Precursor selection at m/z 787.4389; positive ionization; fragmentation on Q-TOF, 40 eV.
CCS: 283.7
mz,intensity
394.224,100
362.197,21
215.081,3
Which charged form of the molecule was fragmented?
[2M+H]+
Q: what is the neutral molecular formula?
C22H27N5O2
Major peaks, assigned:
394.224 C22H28N5O2+; 362.197 C21H24N5O+
Assigned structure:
c1(C(=O)N2CCC(Cc3nccn3C)CC2)cnn(-c2ccccc2)c1COC
